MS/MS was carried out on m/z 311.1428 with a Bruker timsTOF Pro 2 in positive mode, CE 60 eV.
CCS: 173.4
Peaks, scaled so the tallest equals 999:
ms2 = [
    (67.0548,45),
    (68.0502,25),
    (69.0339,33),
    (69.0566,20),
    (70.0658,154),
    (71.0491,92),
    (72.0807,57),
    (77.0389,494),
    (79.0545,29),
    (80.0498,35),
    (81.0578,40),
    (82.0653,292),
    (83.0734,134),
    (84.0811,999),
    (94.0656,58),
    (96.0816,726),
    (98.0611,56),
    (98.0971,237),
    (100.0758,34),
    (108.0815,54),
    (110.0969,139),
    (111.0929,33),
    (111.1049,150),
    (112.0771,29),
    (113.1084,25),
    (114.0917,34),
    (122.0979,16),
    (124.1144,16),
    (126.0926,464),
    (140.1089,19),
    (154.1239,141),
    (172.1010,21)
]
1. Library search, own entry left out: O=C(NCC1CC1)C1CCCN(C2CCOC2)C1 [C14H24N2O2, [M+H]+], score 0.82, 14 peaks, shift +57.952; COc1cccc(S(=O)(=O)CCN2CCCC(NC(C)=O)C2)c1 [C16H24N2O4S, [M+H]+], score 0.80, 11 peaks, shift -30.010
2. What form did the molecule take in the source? [M+H]+
3. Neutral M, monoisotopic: 310.1351
4. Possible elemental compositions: C15H22N2O3S (+1.3 ppm), C13H24F2N2S2 (+2.0 ppm), C11H24ClN4O2P (+9.6 ppm); 38 CHNOPSFCl formulas within 10 ppm
5. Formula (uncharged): C15H22N2O3S
6. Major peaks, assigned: 96.0816 C6H10N+; 84.0811 C5H10N+; 77.0389 C6H5+
7. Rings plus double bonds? 6
8. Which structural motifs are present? tertiary amine; sulfonamide; benzene ring; piperidine
9. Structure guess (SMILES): O=S(=O)(NC1CCCN(C2CCOC2)C1)c1ccccc1
10. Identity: N-[1-(oxolan-3-yl)piperidin-3-yl]benzenesulfonamide
